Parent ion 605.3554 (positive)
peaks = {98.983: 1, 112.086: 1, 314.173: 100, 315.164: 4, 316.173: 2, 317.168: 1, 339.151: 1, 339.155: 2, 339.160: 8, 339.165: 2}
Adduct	[2M+Na]+
Formula	C17H25NO3
Precursor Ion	C34H50N2NaO6+
Smiles	c1ccccc1CC(CO)NC(=O)C(C)C1CCOCC1
Instrument	Bruker timsTOF Pro 2
Collision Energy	40 eV
Ccs	246.7
